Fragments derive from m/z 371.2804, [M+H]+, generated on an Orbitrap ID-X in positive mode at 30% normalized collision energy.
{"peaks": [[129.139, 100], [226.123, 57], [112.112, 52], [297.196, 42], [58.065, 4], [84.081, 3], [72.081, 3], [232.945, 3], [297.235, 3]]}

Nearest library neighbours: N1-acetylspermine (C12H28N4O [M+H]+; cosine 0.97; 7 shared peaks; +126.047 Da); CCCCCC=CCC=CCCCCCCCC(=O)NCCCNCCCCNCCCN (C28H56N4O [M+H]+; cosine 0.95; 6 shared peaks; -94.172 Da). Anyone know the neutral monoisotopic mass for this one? 370.2733. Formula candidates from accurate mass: C22H34N4O (-0.4 ppm), C17H34F4N4 (+3.1 ppm), C20H39N2O2P (-4.8 ppm); 9 CHNOPSFCl formulas within 5 ppm. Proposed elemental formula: C22H34N4O. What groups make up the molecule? amide; primary amine; secondary amine; benzene ring. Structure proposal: NCCCNCCCCNCCCNC(=O)Cc1cccc2ccccc12. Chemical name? Naspm.
